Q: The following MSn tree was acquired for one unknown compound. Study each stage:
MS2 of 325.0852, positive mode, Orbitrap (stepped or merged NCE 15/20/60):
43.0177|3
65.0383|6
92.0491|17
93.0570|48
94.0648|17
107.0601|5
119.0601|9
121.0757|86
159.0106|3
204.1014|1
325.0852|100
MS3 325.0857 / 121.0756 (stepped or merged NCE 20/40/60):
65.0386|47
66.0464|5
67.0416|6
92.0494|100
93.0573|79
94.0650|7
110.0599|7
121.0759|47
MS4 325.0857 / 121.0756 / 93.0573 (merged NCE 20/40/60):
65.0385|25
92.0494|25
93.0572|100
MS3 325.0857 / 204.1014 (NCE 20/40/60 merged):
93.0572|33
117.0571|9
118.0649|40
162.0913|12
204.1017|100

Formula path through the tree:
C14H17N2O5S+, minus C7H8O5S gives C7H9N2+, minus CH2N gives C6H7N+
ADDUCT	[M+H]+
FORMULA	C14H16N2O5S
SMILES	Cc1cc(S(=O)(=O)N(CC(=O)O)Cc2cccnc2)c(C)o1
